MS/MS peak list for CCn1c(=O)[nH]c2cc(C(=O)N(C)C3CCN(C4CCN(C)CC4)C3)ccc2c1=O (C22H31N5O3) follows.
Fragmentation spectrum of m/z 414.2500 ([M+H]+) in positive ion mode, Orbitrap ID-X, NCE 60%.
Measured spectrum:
98.096	100	C6H12N+
70.065	41	C4H8N+
55.054	40	C4H7+
96.080	12	C6H10N+
44.049	7	C2H6N+
42.034	4	C2H4N+
69.070	3	C5H9+
83.073	2	C5H9N+
